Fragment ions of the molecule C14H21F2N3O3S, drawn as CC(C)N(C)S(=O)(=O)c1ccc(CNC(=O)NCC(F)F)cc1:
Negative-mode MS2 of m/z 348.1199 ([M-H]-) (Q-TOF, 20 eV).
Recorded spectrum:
abundant, 30-100%	267.0771 267.0812 268.0862 308.1112
less abundant, 5-30%	212.0731 226.0873 226.0917 267.0890 309.1079 328.1133 348.1191
low abundance, 0-5%	309.0770
